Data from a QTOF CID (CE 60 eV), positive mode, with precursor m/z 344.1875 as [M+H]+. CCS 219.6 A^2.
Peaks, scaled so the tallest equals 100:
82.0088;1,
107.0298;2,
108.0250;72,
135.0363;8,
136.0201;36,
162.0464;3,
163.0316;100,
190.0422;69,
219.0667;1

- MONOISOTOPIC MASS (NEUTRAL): 343.1808
- How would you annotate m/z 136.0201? C7H3FNO+
- Formula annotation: C18H22FN5O
- Report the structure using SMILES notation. O=C(c1ccc(-n2cncn2)c(F)c1)N1CCC2(CCNCC2)CC1
